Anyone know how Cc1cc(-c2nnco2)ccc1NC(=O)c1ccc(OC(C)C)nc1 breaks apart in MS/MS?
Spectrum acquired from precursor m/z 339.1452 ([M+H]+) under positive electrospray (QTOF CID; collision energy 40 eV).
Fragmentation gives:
Strong	122.0241 / 134.0606 / 255.0768
Medium	135.0445 / 176.0824 / 177.0667 / 254.0929 / 297.0982
